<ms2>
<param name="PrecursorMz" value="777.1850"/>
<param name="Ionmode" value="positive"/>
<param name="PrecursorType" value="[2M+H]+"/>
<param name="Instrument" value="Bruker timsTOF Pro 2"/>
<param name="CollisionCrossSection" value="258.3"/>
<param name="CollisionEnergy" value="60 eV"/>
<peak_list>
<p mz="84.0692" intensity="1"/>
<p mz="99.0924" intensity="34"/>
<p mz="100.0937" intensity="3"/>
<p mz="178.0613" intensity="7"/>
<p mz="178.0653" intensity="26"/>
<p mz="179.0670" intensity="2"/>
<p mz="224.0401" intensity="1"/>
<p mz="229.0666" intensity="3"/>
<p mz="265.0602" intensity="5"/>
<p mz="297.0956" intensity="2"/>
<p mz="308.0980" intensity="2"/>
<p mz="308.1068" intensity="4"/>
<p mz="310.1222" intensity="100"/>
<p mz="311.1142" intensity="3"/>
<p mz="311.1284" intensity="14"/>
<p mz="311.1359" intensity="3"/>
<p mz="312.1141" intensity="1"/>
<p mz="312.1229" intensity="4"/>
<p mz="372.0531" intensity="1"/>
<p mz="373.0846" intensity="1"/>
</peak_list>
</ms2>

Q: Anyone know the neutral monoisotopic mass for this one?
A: 388.0875
Q: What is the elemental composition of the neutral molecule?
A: C14H20N4O5S2
Q: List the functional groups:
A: sulfone, tertiary amine, sulfonamide, benzene ring, piperazine
Q: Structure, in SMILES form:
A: O=S(=O)(CC)c1ccc2oc(CN3CCN(S(N)(=O)=O)CC3)nc2c1
